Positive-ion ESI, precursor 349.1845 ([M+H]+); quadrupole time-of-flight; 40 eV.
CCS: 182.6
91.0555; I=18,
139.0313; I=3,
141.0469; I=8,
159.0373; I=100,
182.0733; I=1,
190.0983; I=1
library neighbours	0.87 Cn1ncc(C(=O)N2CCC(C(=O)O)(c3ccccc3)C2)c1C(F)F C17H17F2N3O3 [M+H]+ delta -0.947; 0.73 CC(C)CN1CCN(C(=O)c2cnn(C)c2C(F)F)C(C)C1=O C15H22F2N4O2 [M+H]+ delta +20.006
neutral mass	348.1762
formula	C18H22F2N4O
fragments	159.0373 C6H5F2N2O+; 141.0469 C6H6FN2O+
rdbe	9
smiles	CC1CN(Cc2ccccc2)CCN1C(=O)c1cnn(C)c1C(F)F
